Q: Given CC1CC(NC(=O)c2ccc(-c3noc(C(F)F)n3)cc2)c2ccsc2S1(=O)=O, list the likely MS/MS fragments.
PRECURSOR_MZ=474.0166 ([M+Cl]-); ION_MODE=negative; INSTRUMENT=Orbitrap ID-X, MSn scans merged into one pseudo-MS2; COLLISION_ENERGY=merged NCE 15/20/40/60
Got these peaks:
41.9982 (0.05) = CNO-, 63.9621 (0.05) = O2S-, 81.9756 (0.08), 82.9958 (0.13) = C4H3S-, 105.0013 (0.09) = C3H5O2S-
107.9912 (0.21) = C5H2NS-, 116.0379 (0.19) = C7H4N2-, 119.0060 (0.70) = C3HF2N2O-, 144.0328 (0.09), 145.0405 (0.05) = C8H5N2O-
146.9578 (0.10) = C4H3O2S2-, 171.0561 (0.05), 224.0284 (0.12), 227.0283 (0.04), 253.0311 (0.06)
254.0390 (0.05), 332.0309 (0.05) = C15H8F2N3O2S-, 374.0781 (0.05) = C18H14F2N3O2S-, 438.0402 (1.00) = C18H14F2N3O4S2-, 474.0164 (0.04)
